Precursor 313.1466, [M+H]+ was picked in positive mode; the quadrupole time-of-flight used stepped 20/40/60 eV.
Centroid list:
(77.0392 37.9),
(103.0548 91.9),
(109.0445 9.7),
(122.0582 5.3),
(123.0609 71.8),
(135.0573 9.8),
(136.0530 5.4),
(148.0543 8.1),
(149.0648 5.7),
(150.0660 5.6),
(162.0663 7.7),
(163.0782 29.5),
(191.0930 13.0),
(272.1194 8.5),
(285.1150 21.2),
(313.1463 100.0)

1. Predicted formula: C17H17FN4O
2. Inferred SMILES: Cc1noc2ncnc(N(CCc3cccc(F)c3)C3CC3)c12
